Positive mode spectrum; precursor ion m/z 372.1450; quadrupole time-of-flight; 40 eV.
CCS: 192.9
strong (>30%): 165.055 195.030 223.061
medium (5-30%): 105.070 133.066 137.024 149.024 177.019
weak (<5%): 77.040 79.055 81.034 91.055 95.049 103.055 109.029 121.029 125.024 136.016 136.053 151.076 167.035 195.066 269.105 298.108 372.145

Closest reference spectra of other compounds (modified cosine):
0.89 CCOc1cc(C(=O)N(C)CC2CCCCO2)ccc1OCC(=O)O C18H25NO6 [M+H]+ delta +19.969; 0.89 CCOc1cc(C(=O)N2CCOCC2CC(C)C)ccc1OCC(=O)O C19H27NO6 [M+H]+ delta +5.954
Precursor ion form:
[M+H]+
Which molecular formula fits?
C20H21NO6
Putative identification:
2-{4-[(3,4-dihydro-2H-1-benzopyran-3-yl)carbamoyl]-2-ethoxyphenoxy}acetic acid
SMILES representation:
CCOc1cc(C(=O)NC2COc3ccccc3C2)ccc1OCC(=O)O
